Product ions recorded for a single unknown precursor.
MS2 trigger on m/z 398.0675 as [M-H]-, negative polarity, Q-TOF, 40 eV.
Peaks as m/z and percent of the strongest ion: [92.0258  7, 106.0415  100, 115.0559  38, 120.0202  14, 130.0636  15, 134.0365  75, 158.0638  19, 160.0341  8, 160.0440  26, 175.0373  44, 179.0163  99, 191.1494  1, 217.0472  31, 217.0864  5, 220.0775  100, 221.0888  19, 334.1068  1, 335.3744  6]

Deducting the [M-H]- adduct from the precursor gives 398.0675 + 1.0073 = 399.0748 Da.
Accurate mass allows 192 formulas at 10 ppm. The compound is C18H16F3NO4S (-1.1 ppm, 10 rings plus double bonds).
Product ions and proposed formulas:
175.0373 C8H6F3O-, loss of C10H9NO3S
134.0365 C8H6O2-, loss of C10H9F3NO2S
115.0559 C9H7-, loss of C9H8F3NO4S
106.0415 C7H6O-, loss of C11H9F3NO3S
92.0258 C6H4O-, loss of C12H11F3NO3S
Fragment-to-structure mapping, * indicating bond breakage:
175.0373 *c1ccc(OCC(F)(F)F)cc1
134.0365 *COc1ccc(C(*)=O)cc1
106.0415 *COc1ccc(*)cc1
92.0258 *Oc1ccc(*)cc1
Result: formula C18H16F3NO4S, SMILES c1ccc2c(c1)C(NC(=O)c1ccc(OCC(F)(F)F)cc1)CS(=O)(=O)C2
